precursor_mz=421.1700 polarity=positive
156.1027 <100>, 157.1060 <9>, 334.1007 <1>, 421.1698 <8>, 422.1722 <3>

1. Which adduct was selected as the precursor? [M+H]+
2. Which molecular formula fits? C23H24N4O2S
3. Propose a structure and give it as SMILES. n1nc(-c2ccccc2)c(-c2ccccc2)nc1SCCCC(=O)N1CCOCC1
4. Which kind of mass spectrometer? Bruker timsTOF Pro 2
5. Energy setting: 20 eV
6. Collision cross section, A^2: 207.7
